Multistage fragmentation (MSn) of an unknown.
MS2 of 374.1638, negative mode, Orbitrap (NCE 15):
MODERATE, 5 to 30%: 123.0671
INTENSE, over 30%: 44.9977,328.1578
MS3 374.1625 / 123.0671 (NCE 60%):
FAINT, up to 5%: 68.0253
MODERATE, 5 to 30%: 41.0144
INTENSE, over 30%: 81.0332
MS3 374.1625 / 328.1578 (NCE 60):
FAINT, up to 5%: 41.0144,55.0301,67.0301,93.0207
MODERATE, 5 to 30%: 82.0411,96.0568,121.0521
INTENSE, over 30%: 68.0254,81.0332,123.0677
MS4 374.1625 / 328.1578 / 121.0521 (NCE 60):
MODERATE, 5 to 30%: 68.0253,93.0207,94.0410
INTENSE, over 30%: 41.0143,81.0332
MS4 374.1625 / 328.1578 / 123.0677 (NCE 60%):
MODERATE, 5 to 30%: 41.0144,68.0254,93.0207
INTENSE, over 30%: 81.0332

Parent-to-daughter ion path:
C18H21FN5O3-, minus C13H14FNO3 gives C5H7N4-
C18H21FN5O3-, minus CH2O2 gives C17H19FN5O-, minus C12H14FNO gives C5H5N4-
C18H21FN5O3-, minus CH2O2 gives C17H19FN5O-, minus C12H12FNO gives C5H7N4-
Identify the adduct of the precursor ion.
[M+HCOO]-
Molecular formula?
C17H20FN5O
Known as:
N-({1-[(4-fluorophenyl)methyl]cyclopropyl}methyl)-5H,6H,7H,8H-[1,2,4]triazolo[1,5-a]pyrazine-7-carboxamide
2D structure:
c1cc(F)ccc1CC1(CNC(=O)N2CCn3ncnc3C2)CC1
